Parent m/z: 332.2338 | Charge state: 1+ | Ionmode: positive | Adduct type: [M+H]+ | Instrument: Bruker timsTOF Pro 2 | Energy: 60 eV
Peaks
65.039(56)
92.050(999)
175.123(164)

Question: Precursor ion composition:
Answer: C19H30N3O2+
Question: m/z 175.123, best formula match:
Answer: C11H15N2+
Question: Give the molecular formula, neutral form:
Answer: C19H29N3O2
Question: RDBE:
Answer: 7
Question: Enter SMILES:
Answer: CN(CC1CCCCO1)C(=O)C1CCCCN1Cc1cccnc1
